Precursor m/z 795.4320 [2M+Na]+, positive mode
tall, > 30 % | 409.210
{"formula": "C22H30N2O4", "fragments": "409.210 C22H30N2NaO4+", "instrument": "Bruker timsTOF Pro 2", "collision_energy": "stepped 20/40/60 eV", "ccs": "273.1"}
